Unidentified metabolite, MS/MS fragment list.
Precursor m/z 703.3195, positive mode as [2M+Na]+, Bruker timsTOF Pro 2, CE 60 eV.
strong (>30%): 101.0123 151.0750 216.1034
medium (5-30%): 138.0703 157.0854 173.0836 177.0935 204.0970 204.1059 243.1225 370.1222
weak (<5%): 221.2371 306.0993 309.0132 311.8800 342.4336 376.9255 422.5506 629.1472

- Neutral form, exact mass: 340.1648
- Precursor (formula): C34H40N12NaO4+
- What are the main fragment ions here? 306.0993 C16H12N5O2+; 151.0750 C9H11O2+
- m/z 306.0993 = C16H12N5O2+
- What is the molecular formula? C17H20N6O2
- rdbe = 11
- Which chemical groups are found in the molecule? methoxy, aniline nitrogen, benzene ring
- Translate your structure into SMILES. COc1ccc(CN(CC2CC2)c2ccc3nnnn3n2)c(OC)c1
